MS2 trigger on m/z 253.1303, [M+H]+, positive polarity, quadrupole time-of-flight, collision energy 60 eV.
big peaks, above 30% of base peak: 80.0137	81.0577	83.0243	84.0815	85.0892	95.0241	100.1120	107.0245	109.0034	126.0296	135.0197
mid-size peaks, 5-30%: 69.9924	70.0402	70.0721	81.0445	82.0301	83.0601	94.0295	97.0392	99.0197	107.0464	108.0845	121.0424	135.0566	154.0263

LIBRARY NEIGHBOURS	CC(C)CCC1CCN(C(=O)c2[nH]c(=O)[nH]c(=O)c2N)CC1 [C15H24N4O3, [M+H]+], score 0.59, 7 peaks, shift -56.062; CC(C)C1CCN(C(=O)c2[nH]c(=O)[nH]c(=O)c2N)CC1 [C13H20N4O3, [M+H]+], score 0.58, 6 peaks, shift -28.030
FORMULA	C11H16N4O3
SMILES	CN(C(=O)c1[nH]c(=O)[nH]c(=O)c1N)C1CC1(C)C
NAME	5-amino-N-(2,2-dimethylcyclopropyl)-N-methyl-2,6-dioxo-1,2,3,6-tetrahydropyrimidine-4-carboxamide
